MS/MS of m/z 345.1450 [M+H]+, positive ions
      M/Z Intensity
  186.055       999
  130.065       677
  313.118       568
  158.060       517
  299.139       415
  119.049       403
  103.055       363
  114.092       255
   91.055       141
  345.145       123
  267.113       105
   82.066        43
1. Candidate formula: C18H20N2O5
2. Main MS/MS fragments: 313.118 C17H17N2O4+; 186.055 C11H8NO2+; 130.065 C9H8N+
3. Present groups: carboxylic acid; amide; methoxy; benzene ring; pyrrolidine
4. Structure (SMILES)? COCC1(C(=O)O)CCCN1C(=O)c1ncoc1-c1ccc(C)cc1
5. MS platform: Bruker timsTOF Pro 2
6. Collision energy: stepped 20/40/60 eV
7. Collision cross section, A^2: 177.6
